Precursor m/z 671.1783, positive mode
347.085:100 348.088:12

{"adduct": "[2M+Na]+", "formula": "C15H17FN2O3S", "instrument": "Bruker timsTOF Pro 2", "collision_energy": "20/40/60 eV combined", "ccs": "230.5"}
